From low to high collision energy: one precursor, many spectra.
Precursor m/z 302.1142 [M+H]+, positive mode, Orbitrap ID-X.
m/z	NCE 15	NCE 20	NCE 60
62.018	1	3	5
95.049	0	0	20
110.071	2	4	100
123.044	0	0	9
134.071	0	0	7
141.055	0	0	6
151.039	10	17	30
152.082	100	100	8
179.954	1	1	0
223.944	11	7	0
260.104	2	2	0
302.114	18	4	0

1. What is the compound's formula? C15H15N3O4
2. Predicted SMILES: O(c1ccc(OC)cc1C(N)=O)c1ncccc1NC(C)=O
